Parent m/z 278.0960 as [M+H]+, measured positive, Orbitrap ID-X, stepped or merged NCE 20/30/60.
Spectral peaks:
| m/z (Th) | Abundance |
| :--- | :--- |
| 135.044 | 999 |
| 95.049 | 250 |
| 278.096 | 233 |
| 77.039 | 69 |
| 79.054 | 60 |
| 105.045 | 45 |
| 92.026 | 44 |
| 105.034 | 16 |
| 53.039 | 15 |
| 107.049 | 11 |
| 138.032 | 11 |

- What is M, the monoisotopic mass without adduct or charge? 277.0885
- Which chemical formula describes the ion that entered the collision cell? C13H16N3O2S+
- Key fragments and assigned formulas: 135.044 C8H7O2+; 95.049 C6H7O+; 92.026 C6H4O+; 79.054 C6H7+; 77.039 C6H5+
- Interpret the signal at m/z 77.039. C6H5+
- Loss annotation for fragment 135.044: C5H9N3S
- Diagnostic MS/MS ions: 135.044 = methylenedioxybenzyl or methoxybenzoyl, 77.039 = phenyl
- Give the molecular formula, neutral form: C13H15N3O2S
- What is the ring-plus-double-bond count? 8
- Which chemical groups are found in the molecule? amide; methoxy; benzene ring
- Molecular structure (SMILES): N(C(=O)c1ccccc1OC)c1nnc(CCC)s1
